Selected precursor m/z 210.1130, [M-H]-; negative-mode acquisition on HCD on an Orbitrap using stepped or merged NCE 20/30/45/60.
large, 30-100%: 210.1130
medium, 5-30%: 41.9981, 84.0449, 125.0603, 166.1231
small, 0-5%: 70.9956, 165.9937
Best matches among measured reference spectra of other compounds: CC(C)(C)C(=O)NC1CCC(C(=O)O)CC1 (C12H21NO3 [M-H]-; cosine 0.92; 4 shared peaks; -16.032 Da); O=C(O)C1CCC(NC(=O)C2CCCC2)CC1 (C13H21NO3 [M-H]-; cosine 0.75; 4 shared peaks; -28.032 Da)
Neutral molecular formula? C11H17NO3
Which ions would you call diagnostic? 41.9981 = cyanate
Identify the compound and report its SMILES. O=C(O)C1CCC(NC(=O)C2CC2)CC1
